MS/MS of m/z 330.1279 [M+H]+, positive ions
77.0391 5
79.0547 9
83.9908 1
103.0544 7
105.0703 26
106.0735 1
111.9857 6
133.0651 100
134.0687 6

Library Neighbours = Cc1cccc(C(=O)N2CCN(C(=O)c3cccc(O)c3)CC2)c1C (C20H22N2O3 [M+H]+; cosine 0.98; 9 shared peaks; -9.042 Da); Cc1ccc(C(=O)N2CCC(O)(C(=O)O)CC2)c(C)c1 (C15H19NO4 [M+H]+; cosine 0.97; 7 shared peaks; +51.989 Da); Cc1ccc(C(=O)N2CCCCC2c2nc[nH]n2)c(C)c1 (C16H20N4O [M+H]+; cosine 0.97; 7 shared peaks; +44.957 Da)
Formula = C17H19N3O2S
Smiles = O=C(c1ccc(CC)cc1)N1CCN(C(=O)c2cncs2)CC1
Name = 1-(4-ethylbenzoyl)-4-(1,3-thiazole-5-carbonyl)piperazine
Instrument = Bruker timsTOF Pro 2
Collision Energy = 40 eV
Ccs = 184.3
